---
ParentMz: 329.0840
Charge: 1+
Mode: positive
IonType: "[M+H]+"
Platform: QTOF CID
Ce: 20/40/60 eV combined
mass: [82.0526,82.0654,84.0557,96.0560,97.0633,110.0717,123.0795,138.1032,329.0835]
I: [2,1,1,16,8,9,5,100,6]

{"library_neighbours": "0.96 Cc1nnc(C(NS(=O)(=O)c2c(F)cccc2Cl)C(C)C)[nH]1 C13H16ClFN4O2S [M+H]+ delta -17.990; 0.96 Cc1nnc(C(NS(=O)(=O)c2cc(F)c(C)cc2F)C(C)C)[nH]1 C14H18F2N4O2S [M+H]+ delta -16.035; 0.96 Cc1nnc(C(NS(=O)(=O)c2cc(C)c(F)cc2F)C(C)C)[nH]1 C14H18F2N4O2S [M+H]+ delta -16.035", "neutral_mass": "328.0761", "candidate_formulas": "C13H17ClN4O2S (+2.0 ppm), C9H10F2N10S (-3.5 ppm), C16H13FN4OS (-8.2 ppm); 88 CHNOPSFCl formulas within 10 ppm", "formula": "C13H17ClN4O2S", "groups": "sulfonamide, benzene ring, aryl chloride", "smiles": "Cc1nnc(C(NS(=O)(=O)c2ccc(Cl)cc2)C(C)C)[nH]1"}
